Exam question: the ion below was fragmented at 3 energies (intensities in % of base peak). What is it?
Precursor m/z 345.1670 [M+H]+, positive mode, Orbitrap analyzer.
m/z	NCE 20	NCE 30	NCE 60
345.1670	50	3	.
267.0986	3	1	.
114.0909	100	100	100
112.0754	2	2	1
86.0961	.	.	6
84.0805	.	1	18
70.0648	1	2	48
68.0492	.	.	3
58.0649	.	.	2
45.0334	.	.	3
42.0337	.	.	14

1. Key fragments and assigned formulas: 114.0909 C6H12NO+; 84.0805 C5H10N+; 70.0648 C4H8N+; 42.0337 C2H4N+
2. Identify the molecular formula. C16H20N6O3
3. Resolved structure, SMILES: NC(=O)c1ccc(C(=O)Nc2cnn(CCN3CCOCC3)c2)nc1
